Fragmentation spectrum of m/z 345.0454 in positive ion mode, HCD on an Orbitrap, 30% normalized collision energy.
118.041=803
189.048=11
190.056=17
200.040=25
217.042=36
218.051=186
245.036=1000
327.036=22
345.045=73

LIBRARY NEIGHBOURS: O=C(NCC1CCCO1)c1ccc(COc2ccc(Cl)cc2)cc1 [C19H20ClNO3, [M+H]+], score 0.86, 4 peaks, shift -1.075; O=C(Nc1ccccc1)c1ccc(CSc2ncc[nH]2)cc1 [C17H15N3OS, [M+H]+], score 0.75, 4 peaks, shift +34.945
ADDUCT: [M+H]+
NEUTRAL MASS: 344.0386
FORMULA: C17H13ClN2O2S
SMILES: O=C(Nc1nccs1)c1ccc(COc2ccc(Cl)cc2)cc1
